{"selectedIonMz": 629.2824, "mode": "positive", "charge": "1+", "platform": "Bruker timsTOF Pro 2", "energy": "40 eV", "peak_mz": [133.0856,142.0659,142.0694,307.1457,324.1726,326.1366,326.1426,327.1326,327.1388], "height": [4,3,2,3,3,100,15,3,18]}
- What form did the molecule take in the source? [2M+Na]+
- Mass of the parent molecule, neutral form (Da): 303.1471
- Give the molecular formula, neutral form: C17H21NO4
- Tentative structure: O=C(Cc1ccc2c(c1)CCO2)NC1CCC(C(=O)O)CC1
